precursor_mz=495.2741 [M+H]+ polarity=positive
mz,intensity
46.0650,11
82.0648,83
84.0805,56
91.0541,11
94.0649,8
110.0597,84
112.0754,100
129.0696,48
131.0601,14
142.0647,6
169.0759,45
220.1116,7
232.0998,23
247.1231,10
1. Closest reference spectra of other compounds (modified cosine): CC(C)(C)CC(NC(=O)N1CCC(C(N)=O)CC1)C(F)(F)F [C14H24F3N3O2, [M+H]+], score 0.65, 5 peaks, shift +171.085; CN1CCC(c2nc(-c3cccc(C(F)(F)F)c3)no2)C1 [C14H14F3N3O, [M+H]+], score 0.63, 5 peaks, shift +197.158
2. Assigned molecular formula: C31H34N4O2
3. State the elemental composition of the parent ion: C31H35N4O2+
4. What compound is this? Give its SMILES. CCC(=C(c1ccc(OCCNCC=CC(=O)N(C)C)cc1)c1ccc2[nH]ncc2c1)c1ccccc1
5. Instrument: Orbitrap ID-X
6. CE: NCE 60
